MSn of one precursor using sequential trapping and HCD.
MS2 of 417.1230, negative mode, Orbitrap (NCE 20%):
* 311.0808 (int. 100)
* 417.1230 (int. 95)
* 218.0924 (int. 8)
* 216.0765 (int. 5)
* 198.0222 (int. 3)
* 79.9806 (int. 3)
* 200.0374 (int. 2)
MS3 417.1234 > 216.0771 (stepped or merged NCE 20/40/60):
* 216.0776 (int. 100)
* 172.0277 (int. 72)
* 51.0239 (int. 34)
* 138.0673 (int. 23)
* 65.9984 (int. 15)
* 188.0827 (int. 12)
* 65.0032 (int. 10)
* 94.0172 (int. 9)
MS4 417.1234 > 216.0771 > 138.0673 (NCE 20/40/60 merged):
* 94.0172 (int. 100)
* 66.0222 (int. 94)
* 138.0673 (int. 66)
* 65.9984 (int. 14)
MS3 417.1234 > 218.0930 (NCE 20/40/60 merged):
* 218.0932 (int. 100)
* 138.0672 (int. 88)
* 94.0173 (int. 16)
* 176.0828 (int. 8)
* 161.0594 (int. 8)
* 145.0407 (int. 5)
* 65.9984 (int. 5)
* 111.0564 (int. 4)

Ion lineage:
C19H21N4O5S- -(C8H11NO3S)-> C11H10N3O2- -(C5H2O)-> C6H8N3O-
C19H21N4O5S- -(C8H9NO3S)-> C11H12N3O2-
adduct	[M-H]-
formula	C19H22N4O5S
smiles	COc1ccccc1CNS(=O)(=O)c1cc(-c2[nH]ncc2C(=O)N(C)C)oc1C
name	5-(4-{[(2-METHOXYPHENYL)METHYL]SULFAMOYL}-5-METHYLFURAN-2-YL)-N,N-DIMETHYL-1H-PYRAZOLE-4-CARBOXAMIDE
